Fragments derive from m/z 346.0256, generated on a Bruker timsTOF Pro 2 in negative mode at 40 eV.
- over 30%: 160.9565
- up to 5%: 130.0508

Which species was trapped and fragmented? [M-H]-. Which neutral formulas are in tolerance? C14H15Cl2NO5 (+0.4 ppm), C18H9ClF3NO (+1.2 ppm), C12H10N7O2PS (-7.4 ppm), C10H10F5N3O3S (-9.9 ppm); 114 CHNOPSFCl formulas within 10 ppm. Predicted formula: C14H15Cl2NO5. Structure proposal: CC(Oc1cccc(Cl)c1Cl)C(=O)N1CCOC(C(=O)O)C1.
